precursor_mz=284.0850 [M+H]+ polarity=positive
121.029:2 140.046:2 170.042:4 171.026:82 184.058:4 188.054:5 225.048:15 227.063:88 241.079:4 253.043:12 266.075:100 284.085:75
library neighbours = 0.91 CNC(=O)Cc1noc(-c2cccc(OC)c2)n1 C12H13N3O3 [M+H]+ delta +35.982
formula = C12H11F2N3O3
fragments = 266.075 C12H10F2N3O2+, 253.043 C11H7F2N2O3+, 227.063 C10H9F2N2O2+, 225.048 C10H7F2N2O2+
groups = amide; benzene ring
smiles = CNC(=O)Cc1noc(-c2ccc(OC(F)F)cc2)n1
instrument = Bruker timsTOF Pro 2
collision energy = 20 eV
ccs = 160.6
